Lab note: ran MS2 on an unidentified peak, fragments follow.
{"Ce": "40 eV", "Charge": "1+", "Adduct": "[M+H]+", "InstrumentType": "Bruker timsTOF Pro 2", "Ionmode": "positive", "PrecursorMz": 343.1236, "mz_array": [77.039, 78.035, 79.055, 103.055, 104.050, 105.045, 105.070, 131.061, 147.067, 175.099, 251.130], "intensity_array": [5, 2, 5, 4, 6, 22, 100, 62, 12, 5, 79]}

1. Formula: C17H18N4O2S
2. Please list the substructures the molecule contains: sulfone; benzene ring; pyridine
3. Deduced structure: CCn1c(-c2ccccn2)nnc1S(=O)(=O)Cc1ccc(C)cc1
